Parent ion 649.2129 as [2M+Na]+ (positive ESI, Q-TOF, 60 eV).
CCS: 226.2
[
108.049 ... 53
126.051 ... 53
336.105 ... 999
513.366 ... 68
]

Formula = C15H17F2NO4
Precursor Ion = C30H34F4N2NaO8+
